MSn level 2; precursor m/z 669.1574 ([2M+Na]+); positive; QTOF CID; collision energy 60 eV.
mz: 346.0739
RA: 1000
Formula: C15H15ClFN3O2
Precursor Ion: C30H30Cl2F2N6NaO4+
